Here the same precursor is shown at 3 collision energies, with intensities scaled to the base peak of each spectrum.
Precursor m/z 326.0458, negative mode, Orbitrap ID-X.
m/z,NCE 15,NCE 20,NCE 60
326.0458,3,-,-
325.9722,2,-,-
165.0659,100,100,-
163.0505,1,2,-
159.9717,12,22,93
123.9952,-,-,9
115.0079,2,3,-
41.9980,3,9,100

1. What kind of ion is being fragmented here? [M-H]-
2. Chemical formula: C14H15Cl2N3O2
3. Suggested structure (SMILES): Cn1cccc1C(O)CNC(=O)Nc1ccc(Cl)c(Cl)c1
